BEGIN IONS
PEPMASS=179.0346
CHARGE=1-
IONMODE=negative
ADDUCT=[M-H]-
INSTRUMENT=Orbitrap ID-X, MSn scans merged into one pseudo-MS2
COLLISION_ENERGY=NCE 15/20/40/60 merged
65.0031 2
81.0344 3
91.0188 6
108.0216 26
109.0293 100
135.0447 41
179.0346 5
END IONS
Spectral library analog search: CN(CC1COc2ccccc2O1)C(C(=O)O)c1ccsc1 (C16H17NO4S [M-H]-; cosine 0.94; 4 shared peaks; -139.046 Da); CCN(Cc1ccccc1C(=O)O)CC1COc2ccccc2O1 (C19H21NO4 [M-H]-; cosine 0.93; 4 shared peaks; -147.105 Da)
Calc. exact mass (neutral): 180.0423
Formula: C9H8O4
Product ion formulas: 135.0447 C8H7O2-; 109.0293 C6H5O2-; 108.0216 C6H4O2-
Does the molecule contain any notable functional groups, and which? carboxylic acid, benzene ring
Deduced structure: O=C(O)C1COc2ccccc2O1
